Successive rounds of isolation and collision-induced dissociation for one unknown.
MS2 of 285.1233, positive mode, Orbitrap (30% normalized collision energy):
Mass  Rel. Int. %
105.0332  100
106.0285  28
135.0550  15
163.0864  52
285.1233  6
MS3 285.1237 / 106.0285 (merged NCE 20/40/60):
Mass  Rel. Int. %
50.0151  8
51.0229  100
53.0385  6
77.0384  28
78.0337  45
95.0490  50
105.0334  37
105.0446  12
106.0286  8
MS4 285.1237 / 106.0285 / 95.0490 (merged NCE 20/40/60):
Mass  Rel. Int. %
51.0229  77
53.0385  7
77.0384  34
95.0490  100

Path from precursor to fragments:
C16H17N2O3+, minus C10H13NO2 gives C6H4NO+
Which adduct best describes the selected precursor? [M+H]+
Proposed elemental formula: C16H16N2O3
Structural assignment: O=C(NCCCOC(=O)c1ccccc1)c1ccncc1
